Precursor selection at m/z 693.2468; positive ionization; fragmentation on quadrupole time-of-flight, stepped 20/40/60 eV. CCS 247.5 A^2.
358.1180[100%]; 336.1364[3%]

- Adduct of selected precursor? [2M+Na]+
- Candidate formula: C16H18FN3O4
